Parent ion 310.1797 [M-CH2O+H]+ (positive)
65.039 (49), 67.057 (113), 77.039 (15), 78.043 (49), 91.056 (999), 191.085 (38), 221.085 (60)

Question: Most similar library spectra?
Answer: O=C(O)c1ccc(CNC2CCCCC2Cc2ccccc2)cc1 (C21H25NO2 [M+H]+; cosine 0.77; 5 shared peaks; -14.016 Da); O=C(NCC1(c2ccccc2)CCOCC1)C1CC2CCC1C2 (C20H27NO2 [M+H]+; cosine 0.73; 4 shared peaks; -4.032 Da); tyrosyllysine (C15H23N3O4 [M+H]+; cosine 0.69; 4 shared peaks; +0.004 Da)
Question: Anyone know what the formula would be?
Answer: C21H25NO3
Question: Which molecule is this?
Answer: 1-(4-benzylpiperidin-1-yl)-2-(4-methoxyphenoxy)ethan-1-one
Question: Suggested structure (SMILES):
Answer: COc1ccc(OCC(=O)N2CCC(Cc3ccccc3)CC2)cc1
Question: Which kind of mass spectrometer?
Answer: Bruker timsTOF Pro 2
Question: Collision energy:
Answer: 60 eV
Question: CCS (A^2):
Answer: 170.3
